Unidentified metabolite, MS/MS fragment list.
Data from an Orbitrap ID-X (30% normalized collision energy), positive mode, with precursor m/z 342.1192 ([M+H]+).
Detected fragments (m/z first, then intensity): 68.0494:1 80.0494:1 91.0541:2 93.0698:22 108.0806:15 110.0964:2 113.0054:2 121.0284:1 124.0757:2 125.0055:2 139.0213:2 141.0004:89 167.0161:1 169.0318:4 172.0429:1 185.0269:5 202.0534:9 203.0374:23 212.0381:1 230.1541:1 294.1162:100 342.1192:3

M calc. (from [M+H]+): 342.1192 - 1.0073 = 341.1119 Da
Filtering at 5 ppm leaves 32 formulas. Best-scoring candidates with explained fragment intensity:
C16H23NO3S2 0.0 ppm, 92%
C13H21F2NO5S +3.1 ppm, 63%
C15H18F2N3O2P +4.3 ppm, 65%
C9H20FN7O2S2 +4.5 ppm, 86%
Selected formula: C16H23NO3S2 (error 0.0 ppm, RDBE 6).
Assign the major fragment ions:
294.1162 C15H20NO3S+, loss of methanethiol (CH4S)
202.0534 C8H12NO3S+, loss of C8H12S
185.0269 C8H9O3S+, loss of C8H15NS
169.0318 C8H9O2S+, loss of C8H15NOS
141.0004 C6H5O2S+, loss of C10H19NOS
108.0806 C7H10N+, loss of C9H14O3S2
93.0698 C7H9+, loss of C9H15NO3S2
Fragment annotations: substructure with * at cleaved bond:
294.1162 *C1CC2CCC(C1)N2S(=O)(=O)c1ccccc1OCC
202.0534 *N(*)S(=O)(=O)c1ccccc1OCC
185.0269 *S(=O)(=O)c1ccccc1OCC
141.0004 *c1ccccc1S(*)(=O)=O
Candidate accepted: CCOc1ccccc1S(=O)(=O)N1C2CCC1CC(SC)C2, C16H23NO3S2.
